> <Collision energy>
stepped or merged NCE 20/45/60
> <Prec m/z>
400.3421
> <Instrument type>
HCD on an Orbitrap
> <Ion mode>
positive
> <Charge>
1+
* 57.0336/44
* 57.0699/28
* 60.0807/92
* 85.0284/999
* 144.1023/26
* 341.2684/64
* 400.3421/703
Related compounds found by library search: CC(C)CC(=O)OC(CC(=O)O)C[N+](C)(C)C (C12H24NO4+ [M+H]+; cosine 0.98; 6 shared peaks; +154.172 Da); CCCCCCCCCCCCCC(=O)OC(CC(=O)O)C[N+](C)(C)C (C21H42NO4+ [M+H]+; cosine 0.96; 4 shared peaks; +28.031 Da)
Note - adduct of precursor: [M]+
Based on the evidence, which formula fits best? C23H46NO4+
Which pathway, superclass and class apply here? Fatty acids > Fatty esters
Assigned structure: CCCCCCCCCCCCCCCC(=O)OC(CC(=O)O)C[N+](C)(C)C
Known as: Palmitoylcarnitine
Reported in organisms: Homo sapiens
